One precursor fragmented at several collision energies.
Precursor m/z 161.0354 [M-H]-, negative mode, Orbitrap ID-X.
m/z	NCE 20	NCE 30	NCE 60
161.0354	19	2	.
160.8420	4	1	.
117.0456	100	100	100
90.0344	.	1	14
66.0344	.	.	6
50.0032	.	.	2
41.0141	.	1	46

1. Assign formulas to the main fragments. 117.0456 C7H5N2-
2. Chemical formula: C8H6N2O2
3. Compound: 1H-Indazole-7-carboxylic acid
4. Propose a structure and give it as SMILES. O=C(O)c1cccc2cn[nH]c12
